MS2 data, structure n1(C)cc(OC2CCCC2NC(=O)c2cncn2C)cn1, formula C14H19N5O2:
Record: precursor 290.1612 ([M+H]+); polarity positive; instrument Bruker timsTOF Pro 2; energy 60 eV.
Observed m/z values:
Abundant, > 30 %	109.077 [C6H9N2+]; 109.041 [C5H5N2O+]; 82.053 [C4H6N2+]; 81.045 [C4H5N2+]
Less abundant, 5–30 %	137.107 [C8H13N2+]; 126.067 [C5H8N3O+]; 124.052 [C5H6N3O+]; 121.077 [C7H9N2+]; 107.061 [C6H7N2+]; 96.069 [C5H8N2+]; 95.061 [C5H7N2+]; 95.049 [C6H7O+]; 94.040 [C4H4N3+]; 83.060 [C4H7N2+]; 68.037 [C3H4N2+]
Low abundance, ≤ 5 %	123.092 [C7H11N2+]; 99.056 [C4H7N2O+]; 68.050 [C4H6N+]
Collision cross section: 170.9
